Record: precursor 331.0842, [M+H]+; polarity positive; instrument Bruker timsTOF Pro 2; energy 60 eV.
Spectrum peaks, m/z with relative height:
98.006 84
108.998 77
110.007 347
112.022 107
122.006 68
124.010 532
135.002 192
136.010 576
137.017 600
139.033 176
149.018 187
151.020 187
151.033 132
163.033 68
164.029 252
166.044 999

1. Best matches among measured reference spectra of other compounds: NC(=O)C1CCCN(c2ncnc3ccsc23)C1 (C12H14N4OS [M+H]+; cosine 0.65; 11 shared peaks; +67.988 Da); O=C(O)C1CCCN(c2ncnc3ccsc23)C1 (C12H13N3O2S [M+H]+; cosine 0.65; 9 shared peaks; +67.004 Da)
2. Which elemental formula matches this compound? C13H13F3N4OS
3. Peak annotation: 163.033 C8H7N2S+
4. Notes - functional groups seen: lactam; thiophene; pyrimidine; trifluoromethyl
5. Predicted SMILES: CN(c1ncnc2ccsc12)C1CCN(CC(F)(F)F)C1=O
